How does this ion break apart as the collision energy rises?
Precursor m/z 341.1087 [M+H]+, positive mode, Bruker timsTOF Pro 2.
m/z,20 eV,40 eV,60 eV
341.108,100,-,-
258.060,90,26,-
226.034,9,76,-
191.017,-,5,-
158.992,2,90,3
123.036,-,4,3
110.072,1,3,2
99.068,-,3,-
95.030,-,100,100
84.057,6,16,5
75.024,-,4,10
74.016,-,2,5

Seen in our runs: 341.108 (C14H18FN4O3S+) tops the low-energy scan, 95.030 (C6H4F+) tops the high-energy scan.
1. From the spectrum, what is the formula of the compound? C14H17FN4O3S
2. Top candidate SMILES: COC1CC(c2nncn2C)N(S(=O)(=O)c2cccc(F)c2)C1
